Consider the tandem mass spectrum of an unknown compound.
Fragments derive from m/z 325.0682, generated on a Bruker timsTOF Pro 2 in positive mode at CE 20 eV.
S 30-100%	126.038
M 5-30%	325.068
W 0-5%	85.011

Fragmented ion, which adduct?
[M+H]+
What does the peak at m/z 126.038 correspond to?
C6H8NS+
Proposed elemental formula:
C14H16N2O3S2
Structure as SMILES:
Cc1nc(C(C)NC(=O)c2ccc(S(C)(=O)=O)cc2)cs1
